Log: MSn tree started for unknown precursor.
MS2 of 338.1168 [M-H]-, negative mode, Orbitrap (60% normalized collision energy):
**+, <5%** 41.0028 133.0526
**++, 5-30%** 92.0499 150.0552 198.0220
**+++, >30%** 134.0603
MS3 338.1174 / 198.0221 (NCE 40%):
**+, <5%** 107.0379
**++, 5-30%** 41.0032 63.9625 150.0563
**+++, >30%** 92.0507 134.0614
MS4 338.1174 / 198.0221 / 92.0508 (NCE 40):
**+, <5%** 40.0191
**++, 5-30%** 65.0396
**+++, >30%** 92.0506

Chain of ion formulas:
C15H20N3O4S-, minus C7H12N2O gives C8H8NO3S-, minus C2H2O3S gives C6H6N-
- What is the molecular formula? C15H21N3O4S
- SMILES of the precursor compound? CC(=O)Nc1ccc(S(=O)(=O)NNC(=O)C2CCCCC2)cc1
